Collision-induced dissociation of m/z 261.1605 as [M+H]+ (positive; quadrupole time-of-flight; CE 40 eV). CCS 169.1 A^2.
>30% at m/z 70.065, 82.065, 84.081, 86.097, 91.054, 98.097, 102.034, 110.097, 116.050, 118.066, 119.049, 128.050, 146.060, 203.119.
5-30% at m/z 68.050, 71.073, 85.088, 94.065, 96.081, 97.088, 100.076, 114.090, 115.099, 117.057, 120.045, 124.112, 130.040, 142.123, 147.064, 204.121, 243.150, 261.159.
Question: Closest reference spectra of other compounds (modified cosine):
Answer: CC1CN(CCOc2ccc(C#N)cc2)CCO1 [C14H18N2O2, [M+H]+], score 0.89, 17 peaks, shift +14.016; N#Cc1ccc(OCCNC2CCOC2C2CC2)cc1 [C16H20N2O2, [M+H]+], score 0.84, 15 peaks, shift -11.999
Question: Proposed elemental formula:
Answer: C15H20N2O2
Question: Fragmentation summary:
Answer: 110.097 C7H12N+, 98.097 C6H12N+, 70.065 C4H8N+
Question: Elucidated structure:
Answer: CC1CN(CCOc2ccc(C#N)cc2)CC(C)O1
